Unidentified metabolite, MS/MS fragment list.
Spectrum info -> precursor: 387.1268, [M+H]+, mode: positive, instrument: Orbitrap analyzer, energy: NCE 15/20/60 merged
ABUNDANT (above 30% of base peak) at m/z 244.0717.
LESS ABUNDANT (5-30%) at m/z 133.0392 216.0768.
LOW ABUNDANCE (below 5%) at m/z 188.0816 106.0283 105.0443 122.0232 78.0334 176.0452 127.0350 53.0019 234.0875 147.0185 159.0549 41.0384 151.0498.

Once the [M+H]+ adduct is accounted for, M = 387.1268 - 1.0073 = 386.1195 Da.
Taking C19H16F2N4O3 from the 73 candidates at 5 ppm (+1.2 ppm error, RDBE 13).
Sub-formulas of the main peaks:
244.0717 C12H10N3O3+, loss of C7H7F2N
216.0768 C11H10N3O2+, loss of C8H7F2NO
188.0816 C10H10N3O+, loss of C9H7F2NO2
133.0392 C7H5N2O+, loss of C12H12F2N2O2
106.0283 C6H4NO+, loss of C13H13F2N3O2
105.0443 C6H5N2+, loss of C13H12F2N2O3
78.0334 C5H4N+, loss of C14H13F2N3O3
The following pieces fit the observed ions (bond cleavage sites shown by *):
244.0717 *C(=O)Cn1cc(-c2nc(C3CC3)no2)ccc1=O
216.0768 *Cn1cc(-c2nc(C3CC3)no2)ccc1=O
106.0283 *Cn1cc(*)ccc1=O
Annotation: n1c(C2CC2)noc1-c1ccc(=O)n(CC(=O)NCc2ccc(F)cc2F)c1, C19H16F2N4O3
